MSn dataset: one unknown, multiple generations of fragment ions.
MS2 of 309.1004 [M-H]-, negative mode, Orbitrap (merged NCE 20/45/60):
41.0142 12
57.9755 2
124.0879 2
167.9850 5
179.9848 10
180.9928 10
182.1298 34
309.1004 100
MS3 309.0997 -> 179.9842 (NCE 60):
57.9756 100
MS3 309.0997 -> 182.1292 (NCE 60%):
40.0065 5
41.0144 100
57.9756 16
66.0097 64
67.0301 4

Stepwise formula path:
C11H16F3N4OS- -(C7H15NO)-> C4HF3N3S-
{"formula": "C11H17F3N4OS", "smiles": "CC1(C)CN(CCNc2nc(C(F)(F)F)ns2)CCO1"}
